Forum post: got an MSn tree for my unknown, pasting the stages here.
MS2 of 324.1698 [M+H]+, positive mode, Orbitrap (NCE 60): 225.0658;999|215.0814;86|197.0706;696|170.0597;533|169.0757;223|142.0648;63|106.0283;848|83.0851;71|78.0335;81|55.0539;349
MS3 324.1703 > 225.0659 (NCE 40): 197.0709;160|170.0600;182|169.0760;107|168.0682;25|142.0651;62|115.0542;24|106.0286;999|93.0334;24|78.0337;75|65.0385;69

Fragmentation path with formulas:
C19H22N3O2+ -(C6H13N)-> C13H9N2O2+
formula	C19H21N3O2
smiles	O=C(Nc1cccc(C(=O)NC2CCCCC2)c1)c1cccnc1
name	N-{3-[(cyclohexylamino)carbonyl]phenyl}nicotinamide
